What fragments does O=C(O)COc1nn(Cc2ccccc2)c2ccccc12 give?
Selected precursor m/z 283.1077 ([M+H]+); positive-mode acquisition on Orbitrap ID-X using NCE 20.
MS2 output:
+ below 5%: 205.0611 [C10H9N2O3+] / 225.1023 [C14H13N2O+]. ++ 5-30%: 105.0697 / 224.0945 [C14H12N2O+] / 255.1130 [C15H15N2O2+] / 265.0972 [C16H13N2O2+]. +++ above 30% of base peak: 91.0540 [C7H7+] / 237.1025 [C15H13N2O+] / 283.1082 [C16H15N2O3+].
